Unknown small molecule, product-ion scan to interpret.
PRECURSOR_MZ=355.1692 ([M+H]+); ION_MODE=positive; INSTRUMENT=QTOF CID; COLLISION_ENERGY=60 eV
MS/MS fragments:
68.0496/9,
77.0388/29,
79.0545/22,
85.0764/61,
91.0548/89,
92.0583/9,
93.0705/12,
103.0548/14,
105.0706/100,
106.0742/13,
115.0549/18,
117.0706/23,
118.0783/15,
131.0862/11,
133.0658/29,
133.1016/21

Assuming [M+H]+, what neutral mass results? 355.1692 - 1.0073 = 354.1619 Da.
Formula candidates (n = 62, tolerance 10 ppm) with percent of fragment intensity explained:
C16H24FN4O2P -0.5 ppm, 100%
C15H20F2N6O2 +1.0 ppm, 100%
C17H26N2O4S +1.7 ppm, 100%
C18H19FN6O +4.2 ppm, 100%
Fragment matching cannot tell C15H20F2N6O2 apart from C17H26N2O4S; the correct formula is C17H26N2O4S (+1.7 ppm, RDBE 6).
Fragment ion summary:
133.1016 C10H13+, loss of C7H14N2O4S
131.0862 C10H11+, loss of C7H16N2O4S
118.0783 C9H10+, loss of C8H17N2O4S
117.0706 C9H9+, loss of C8H18N2O4S
91.0548 C7H7+, loss of C10H20N2O4S
85.0764 C4H9N2+, loss of C13H18O4S
79.0545 C6H7+, loss of C11H20N2O4S
77.0388 C6H5+, loss of C11H22N2O4S; phenyl
68.0496 C4H6N+, loss of C13H21NO4S
The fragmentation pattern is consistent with COc1ccc(C(C)(C)C)cc1S(=O)(=O)N1CCN(C(C)=O)CC1, formula C17H26N2O4S.
